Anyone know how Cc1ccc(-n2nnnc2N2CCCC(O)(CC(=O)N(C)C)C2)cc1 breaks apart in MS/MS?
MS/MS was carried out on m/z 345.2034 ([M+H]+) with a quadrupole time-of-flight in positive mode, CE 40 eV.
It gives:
230.1294, 48
226.1346, 98
226.0986, 35
212.1204, 23
202.0982, 26
198.1036, 25
160.0879, 100
148.0875, 17
147.0797, 28
140.0714, 23 [C7H10NO2+]
106.0658, 60 [C7H8N+]
96.0820, 53 [C6H10N+]
